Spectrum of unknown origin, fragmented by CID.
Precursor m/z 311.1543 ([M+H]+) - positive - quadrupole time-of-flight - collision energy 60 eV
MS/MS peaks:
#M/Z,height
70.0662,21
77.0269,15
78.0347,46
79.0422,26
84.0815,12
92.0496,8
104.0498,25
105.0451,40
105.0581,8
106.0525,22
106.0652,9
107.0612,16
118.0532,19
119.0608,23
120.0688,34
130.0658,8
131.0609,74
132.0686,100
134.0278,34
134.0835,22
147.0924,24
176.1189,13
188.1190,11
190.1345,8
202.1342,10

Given [M+H]+, one obtains M = 311.1543 - 1.0073 = 310.1470 Da.
formula_candidates=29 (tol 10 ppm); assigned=C14H22N4O2S; error=+2.2 ppm; rdbe=6
Product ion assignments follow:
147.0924 C9H11N2+, loss of C5H12N2O2S
134.0278 C4H8NO2S+, loss of C10H15N3
132.0686 C8H8N2+, loss of C6H15N2O2S
131.0609 C8H7N2+, loss of C6H16N2O2S
120.0688 C7H8N2+, loss of C7H15N2O2S
105.0451 C6H5N2+, loss of C8H18N2O2S
104.0498 C7H6N+, loss of C7H17N3O2S
79.0422 C5H5N+, loss of C9H18N3O2S
78.0347 C5H4N+, loss of C9H19N3O2S
The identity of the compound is CN(C)C1CN(c2cc(S(=O)(=O)N3CCCC3)ccn2)C1, formula C14H22N4O2S.
